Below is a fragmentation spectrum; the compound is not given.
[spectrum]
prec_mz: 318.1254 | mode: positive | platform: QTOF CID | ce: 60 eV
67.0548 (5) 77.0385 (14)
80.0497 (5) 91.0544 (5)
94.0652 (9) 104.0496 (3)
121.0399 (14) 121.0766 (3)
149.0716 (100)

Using [M+H]+, the arithmetic 318.1254 - 1.0073 gives 317.1181 Da for M.
The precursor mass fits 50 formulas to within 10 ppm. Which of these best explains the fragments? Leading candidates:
C16H16FN3O3 +1.7 ppm, 100%
C13H21Cl2N5 +2.3 ppm, 100%
C12H15N9S +3.2 ppm, 100%
C19H15N3O2 +5.4 ppm, 100%
C9H19N9S2 -7.4 ppm, 100%
C16H16FN3O3 and C13H21Cl2N5 tie on the fragments. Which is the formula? C16H16FN3O3 (+1.7 ppm, RDBE 10).
Fragment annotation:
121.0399 C6H5N2O+, loss of C10H12FNO2
91.0544 C7H7+, loss of C9H10FN3O3
77.0385 C6H5+, loss of C10H12FN3O3; phenyl
The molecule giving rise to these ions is COC(=O)c1ccc(NC(=O)c2[nH]nc3c2CCCC3)cc1F (C16H16FN3O3).
